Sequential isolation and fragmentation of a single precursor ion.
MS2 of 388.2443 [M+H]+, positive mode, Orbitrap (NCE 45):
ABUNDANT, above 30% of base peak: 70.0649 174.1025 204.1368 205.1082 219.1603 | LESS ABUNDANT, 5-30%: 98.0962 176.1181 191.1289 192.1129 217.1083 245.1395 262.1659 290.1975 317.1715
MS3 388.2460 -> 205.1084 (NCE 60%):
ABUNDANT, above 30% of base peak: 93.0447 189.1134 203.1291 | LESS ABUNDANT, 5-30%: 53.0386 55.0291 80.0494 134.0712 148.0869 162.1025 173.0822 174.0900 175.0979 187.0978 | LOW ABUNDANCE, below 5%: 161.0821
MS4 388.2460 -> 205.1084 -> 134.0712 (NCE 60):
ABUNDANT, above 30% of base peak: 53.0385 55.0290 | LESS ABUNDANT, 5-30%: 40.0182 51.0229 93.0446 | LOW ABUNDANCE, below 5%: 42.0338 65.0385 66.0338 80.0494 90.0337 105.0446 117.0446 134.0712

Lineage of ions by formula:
C19H30N7O2+ -(C9H17N3O)-> C10H13N4O+ -(C3H5NO)-> C7H8N3+
What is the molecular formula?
C19H29N7O2
Elucidated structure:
C1(N(C)C)CCN(c2nc(C(=O)N(C)Cc3nc(CC)no3)nc(C)c2C)C1
